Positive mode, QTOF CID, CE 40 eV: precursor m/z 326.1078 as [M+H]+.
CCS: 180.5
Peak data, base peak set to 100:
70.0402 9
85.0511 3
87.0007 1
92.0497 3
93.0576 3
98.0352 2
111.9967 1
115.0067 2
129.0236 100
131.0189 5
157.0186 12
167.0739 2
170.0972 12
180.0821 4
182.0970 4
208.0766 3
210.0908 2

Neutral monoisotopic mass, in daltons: 325.0997
For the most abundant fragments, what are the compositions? 182.0970 C13H12N+; 180.0821 C13H10N+; 170.0972 C12H12N+; 157.0186 C4H5N4OS+; 129.0236 C3H5N4S+; 70.0402 C2H4N3+
Which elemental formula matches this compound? C16H15N5OS
Detected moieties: amide; aniline nitrogen; thioether; benzene ring
What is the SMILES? Nc1nnc(SCC(=O)Nc2ccc(-c3ccccc3)cc2)[nH]1
What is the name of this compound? 2-[(5-amino-4H-1,2,4-triazol-3-yl)sulfanyl]-N-{[1,1'-biphenyl]-4-yl}acetamide
